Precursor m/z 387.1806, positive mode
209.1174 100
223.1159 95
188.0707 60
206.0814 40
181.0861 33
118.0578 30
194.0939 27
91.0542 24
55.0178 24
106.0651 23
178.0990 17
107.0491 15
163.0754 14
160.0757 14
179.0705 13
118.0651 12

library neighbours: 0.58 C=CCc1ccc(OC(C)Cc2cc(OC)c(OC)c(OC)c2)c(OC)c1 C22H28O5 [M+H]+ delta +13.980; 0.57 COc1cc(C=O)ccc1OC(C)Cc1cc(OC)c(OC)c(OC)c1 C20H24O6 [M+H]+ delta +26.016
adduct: [M+H]+
formula: C22H26O6
precursor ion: C22H27O6+
fragments: 209.1174 C12H17O3+; 194.0939 C11H14O3+; 181.0861 C10H13O3+; 178.0990 C11H14O2+; 163.0754 C10H11O2+; 107.0491 C7H7O+; 91.0542 C7H7+; 55.0178 C3H3O+
class: Cinnamaldehydes
smiles: COc1cc(C=CC=O)ccc1OC(C)Cc1cc(OC)c(OC)c(OC)c1
instrument: Orbitrap ID-X, MSn scans merged into one pseudo-MS2
collision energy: stepped or merged NCE 15/20/40/60
